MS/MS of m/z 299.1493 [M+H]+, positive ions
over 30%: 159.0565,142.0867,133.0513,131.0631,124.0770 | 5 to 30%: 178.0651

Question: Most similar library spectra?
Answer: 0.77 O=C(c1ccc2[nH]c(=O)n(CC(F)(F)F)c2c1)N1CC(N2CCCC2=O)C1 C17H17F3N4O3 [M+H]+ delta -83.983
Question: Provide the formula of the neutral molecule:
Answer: C16H18N4O2
Question: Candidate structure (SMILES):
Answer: O=C(Cc1ccc2cn[nH]c2c1)N1CC(N2CCCC2=O)C1
Question: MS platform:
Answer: Bruker timsTOF Pro 2
Question: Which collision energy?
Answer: 40 eV
Question: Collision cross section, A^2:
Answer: 138.9
